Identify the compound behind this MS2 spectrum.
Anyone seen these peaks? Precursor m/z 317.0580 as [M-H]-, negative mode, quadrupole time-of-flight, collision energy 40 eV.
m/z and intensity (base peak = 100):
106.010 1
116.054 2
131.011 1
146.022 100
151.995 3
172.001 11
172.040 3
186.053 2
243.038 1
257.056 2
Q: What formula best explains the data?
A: C13H13F3N2O2S
Q: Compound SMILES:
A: C1CSC(C)CN1C(=O)C(=O)Nc1cc(F)c(F)c(F)c1
